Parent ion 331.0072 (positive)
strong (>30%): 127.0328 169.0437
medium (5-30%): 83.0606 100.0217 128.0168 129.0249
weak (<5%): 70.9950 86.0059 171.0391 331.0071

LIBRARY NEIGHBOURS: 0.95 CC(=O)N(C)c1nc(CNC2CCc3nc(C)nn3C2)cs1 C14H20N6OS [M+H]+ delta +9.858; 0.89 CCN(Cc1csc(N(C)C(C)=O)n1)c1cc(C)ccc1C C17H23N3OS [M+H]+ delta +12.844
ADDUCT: [M+H]+
FORMULA: C13H12Cl2N2O2S
RDBE: 8
SMILES: CC(=O)N(C)c1nc(COc2ccc(Cl)c(Cl)c2)cs1
INSTRUMENT: Bruker timsTOF Pro 2
COLLISION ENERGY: stepped 20/40/60 eV
CCS: 173.2
